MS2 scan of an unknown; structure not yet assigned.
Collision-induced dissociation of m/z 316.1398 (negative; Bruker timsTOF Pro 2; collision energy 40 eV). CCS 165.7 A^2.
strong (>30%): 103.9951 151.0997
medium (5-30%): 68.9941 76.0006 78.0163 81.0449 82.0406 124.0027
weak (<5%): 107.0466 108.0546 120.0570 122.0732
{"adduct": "[M-H]-", "formula": "C13H18F3N5O", "smiles": "O=C(NCC(F)(F)F)N1CCCC(c2nncn2C2CC2)C1"}
